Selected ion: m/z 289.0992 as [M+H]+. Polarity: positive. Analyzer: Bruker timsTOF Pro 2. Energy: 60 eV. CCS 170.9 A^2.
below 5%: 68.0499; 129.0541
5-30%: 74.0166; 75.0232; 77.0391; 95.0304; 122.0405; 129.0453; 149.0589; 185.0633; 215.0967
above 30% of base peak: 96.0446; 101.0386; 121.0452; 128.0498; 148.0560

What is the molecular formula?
C15H13FN2O3
Translate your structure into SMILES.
Cc1nc(C=Cc2cccc(F)c2)[nH]c(=O)c1CC(=O)O
